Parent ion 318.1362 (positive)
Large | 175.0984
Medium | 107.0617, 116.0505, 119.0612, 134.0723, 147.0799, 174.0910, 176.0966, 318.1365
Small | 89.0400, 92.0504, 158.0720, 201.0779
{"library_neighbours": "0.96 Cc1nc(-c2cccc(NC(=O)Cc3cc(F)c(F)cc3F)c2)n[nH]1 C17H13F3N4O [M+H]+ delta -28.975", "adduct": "[M+H]+", "formula": "C18H15N5O", "smiles": "Cc1nc(-c2cccc(NC(=O)Cc3ccc(C#N)cc3)c2)n[nH]1", "instrument": "Bruker timsTOF Pro 2", "collision_energy": "40 eV"}
